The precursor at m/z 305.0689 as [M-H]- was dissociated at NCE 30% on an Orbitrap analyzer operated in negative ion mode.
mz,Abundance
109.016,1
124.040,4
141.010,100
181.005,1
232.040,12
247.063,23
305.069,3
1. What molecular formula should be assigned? C15H15ClN2O3
2. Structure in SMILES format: COc1ccc(NC(=O)COc2ccc(Cl)cc2C)cn1
